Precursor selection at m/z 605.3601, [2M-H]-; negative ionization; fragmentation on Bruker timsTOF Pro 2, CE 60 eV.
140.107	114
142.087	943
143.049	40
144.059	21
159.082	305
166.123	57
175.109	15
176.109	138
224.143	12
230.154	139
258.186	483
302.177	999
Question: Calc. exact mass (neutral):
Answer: 303.1834
Question: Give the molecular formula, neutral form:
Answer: C18H25NO3
Question: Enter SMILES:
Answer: Cc1ccccc1C(C)CC(=O)N1CCC(CC(=O)O)CC1
Question: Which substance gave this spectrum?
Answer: 2-{1-[3-(2-methylphenyl)butanoyl]piperidin-4-yl}acetic acid
